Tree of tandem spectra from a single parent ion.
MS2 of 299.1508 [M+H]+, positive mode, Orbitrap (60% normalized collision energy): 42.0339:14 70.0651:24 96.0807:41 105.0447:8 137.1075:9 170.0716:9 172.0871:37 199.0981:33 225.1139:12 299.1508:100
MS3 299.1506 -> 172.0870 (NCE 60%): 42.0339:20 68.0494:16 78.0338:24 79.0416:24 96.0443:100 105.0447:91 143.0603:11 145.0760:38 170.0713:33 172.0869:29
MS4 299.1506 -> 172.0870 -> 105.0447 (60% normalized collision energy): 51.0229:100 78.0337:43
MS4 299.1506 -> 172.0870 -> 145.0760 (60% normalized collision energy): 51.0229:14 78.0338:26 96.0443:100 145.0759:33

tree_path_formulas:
C16H19N4O2+ -(C6H9NO2)-> C10H10N3+ -(C4H5N)-> C6H5N2+
C16H19N4O2+ -(C6H9NO2)-> C10H10N3+ -(CHN)-> C9H9N2+
{"formula": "C16H18N4O2", "smiles": "Cc1cc(N2CC3COCC(C2)O3)nc(-c2cccnc2)n1"}
